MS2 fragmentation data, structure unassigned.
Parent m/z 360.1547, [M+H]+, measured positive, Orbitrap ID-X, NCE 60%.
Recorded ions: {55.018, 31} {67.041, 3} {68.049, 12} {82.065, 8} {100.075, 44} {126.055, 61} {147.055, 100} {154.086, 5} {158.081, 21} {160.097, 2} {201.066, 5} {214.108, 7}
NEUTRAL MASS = 359.1481
PRECURSOR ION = C18H22N3O5+
FRAGMENTS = 214.108 C10H16NO4+; 158.081 C7H12NO3+; 147.055 C8H7N2O+; 126.055 C6H8NO2+; 100.075 C5H10NO+; 82.065 C5H8N+; 68.049 C4H6N+; 55.018 C3H3O+
FORMULA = C18H21N3O5
RDBE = 10
GROUPS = ester; amide; methoxy; benzene ring; pyrrolidine; pyrimidine
SMILES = COC(=O)C1CC(OC)CN1C(=O)CCn1cnc2ccccc2c1=O
